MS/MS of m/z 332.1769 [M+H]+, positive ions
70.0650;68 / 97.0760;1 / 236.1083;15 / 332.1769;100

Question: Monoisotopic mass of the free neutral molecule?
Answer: 331.1696
Question: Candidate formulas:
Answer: C18H22FN3O2 (+0.1 ppm), C9H24F2N7O2P (-0.3 ppm), C20H26ClNO (-2.0 ppm), C13H25F4N3S (-2.7 ppm), C13H22F5N3O (+4.0 ppm); 17 CHNOPSFCl formulas within 5 ppm
Question: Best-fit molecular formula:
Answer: C18H22FN3O2
Question: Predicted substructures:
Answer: amide, methoxy, benzene ring, pyrrolidine, pyrazole, aryl fluoride
Question: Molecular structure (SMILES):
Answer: COc1ccc(CC(=O)N2CCCC2c2c(C)n[nH]c2C)cc1F
Question: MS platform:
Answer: Orbitrap ID-X
Question: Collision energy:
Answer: 15% (normalized)
